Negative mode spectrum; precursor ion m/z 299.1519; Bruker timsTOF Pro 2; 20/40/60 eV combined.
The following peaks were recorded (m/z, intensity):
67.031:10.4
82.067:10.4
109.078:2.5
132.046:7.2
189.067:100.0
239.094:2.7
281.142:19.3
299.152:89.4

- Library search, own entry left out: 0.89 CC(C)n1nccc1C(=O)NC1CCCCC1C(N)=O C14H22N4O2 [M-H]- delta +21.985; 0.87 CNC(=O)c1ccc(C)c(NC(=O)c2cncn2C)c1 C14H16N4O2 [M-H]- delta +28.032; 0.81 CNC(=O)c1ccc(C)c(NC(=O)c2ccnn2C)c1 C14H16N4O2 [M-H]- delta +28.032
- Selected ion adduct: [M-H]-
- Neutral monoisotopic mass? 300.1586
- Which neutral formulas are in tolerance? C8H22ClFN8O (+0.9 ppm), C16H20N4O2 (+1.8 ppm), C12H25FO7 (+2.5 ppm), C9H25FN6S2 (+8.5 ppm), C13H24N4O2S (-9.4 ppm); 26 CHNOPSFCl formulas within 10 ppm
- Molecular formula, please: C16H20N4O2
- Which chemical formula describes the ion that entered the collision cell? C16H19N4O2-
- Propose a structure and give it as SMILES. CCCn1nccc1C(=O)Nc1ccc(C)cc1C(=O)NC
